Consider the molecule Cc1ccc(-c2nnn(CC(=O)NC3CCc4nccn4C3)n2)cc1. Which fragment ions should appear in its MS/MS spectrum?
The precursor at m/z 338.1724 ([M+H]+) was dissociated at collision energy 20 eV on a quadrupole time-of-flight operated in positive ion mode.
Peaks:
[121.0770, 6] = C7H9N2+
[162.1031, 3] = C9H12N3+
[164.0829, 8] = C8H10N3O+
[282.1611, 6]
[310.1670, 100]
[338.1723, 6] = C17H20N7O+
